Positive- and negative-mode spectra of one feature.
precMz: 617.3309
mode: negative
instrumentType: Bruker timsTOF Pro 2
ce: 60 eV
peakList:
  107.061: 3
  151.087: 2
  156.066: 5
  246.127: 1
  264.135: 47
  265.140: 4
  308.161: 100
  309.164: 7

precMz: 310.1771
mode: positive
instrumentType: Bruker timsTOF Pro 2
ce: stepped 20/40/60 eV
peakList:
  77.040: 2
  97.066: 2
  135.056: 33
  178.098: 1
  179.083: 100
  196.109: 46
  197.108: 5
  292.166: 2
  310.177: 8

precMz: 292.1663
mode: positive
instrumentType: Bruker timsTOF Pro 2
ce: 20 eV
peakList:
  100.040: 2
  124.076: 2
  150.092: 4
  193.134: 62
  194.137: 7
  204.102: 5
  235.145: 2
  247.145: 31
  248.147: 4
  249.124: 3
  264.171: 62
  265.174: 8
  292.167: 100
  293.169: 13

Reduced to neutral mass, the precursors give 309.1691 from 617.3309 as [2M-H]-, 309.1698 from 310.1771 as [M+H]+, 309.1696 from 292.1663 as [M+H-H2O]+.
What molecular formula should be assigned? C15H23N3O4. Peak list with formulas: from the [M+H]+ precursor, 196.109 C9H14N3O2+; 179.083 C9H11N2O2+; 135.056 C7H7N2O+. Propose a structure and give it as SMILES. CC1Cc2c(C(=O)NC3(CO)CCOCC3)n[nH]c2C(C)O1.
